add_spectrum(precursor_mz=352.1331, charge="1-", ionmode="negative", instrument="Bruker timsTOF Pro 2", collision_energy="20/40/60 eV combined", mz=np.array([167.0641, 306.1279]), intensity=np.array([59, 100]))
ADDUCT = [M+HCOO]-
NEUTRAL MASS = 307.1354
CANDIDATE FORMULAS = C15H21N3O2S (-1.8 ppm), C7H20ClF2N7O2 (+4.5 ppm), C11H21N3O7 (-9.9 ppm); 33 CHNOPSFCl formulas within 10 ppm
FORMULA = C15H21N3O2S
SMILES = CC1CCc2nc(NC(=O)NC3CC4CCC3O4)sc2C1
